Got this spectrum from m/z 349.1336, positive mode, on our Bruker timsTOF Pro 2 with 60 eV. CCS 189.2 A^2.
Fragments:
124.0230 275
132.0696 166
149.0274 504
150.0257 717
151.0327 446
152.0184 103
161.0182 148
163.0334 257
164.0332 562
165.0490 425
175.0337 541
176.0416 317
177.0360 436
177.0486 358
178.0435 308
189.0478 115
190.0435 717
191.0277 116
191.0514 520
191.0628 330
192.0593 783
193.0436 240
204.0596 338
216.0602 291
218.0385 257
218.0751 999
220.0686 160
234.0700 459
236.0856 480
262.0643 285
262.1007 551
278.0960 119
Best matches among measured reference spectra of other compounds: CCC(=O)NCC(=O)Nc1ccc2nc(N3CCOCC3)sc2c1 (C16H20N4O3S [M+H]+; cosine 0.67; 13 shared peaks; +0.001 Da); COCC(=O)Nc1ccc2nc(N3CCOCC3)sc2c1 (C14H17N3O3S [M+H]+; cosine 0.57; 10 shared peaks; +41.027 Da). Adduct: [M+H]+. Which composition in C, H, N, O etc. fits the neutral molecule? C16H20N4O3S. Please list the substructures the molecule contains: amide; benzene ring; morpholine; thiazole. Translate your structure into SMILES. n1c(N2CCOCC2)sc2cc(NC(=O)C(C)NC(C)=O)ccc12.
